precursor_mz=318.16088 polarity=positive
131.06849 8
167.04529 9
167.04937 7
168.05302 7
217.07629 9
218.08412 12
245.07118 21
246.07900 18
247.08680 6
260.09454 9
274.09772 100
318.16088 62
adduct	[M]+
formula	C20H20N3O+
precursor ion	C20H20N3O+
class	Phenoxazines
smiles	CC[N+](CC)=c1ccc2nc3c(cc(N)c4ccccc43)oc-2c1
name	nile blue(1+)
instrument	Orbitrap ID-X, MSn scans merged into one pseudo-MS2
collision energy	merged NCE 20/40/60
